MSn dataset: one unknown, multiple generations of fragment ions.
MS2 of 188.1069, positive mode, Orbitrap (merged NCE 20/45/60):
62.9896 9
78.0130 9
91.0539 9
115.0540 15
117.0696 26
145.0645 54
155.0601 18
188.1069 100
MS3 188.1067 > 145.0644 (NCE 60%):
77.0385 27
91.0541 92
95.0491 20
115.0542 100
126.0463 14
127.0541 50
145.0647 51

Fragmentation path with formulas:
C12H14NO+ -(C2H5N)-> C10H9O+
ADDUCT: [M+H-H2O]+
FORMULA: C12H15NO2
NAME: 1-methyl-4-phenylpyrrolidine-3-carboxylic acid
SMILES: C1C(c2ccccc2)C(C(=O)O)CN1C
